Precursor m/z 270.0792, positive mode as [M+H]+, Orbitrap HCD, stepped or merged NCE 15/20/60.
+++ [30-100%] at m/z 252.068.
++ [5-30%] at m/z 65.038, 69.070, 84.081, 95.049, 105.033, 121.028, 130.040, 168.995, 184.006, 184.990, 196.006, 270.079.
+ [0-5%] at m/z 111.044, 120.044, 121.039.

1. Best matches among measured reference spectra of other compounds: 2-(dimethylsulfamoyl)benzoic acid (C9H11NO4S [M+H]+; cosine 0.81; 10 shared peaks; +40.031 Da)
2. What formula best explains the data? C12H15NO4S
3. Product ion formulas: 252.068 C12H14NO3S+; 184.990 C7H5O4S+; 168.995 C7H5O3S+; 121.028 C7H5O2+; 105.033 C7H5O+; 95.049 C6H7O+; 69.070 C5H9+; 65.038 C5H5+
4. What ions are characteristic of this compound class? 105.033 = benzoyl; 84.081 = tetrahydropyridinium (piperidine type)
5. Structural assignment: O=C(O)c1ccccc1S(=O)(=O)N1CCCCC1
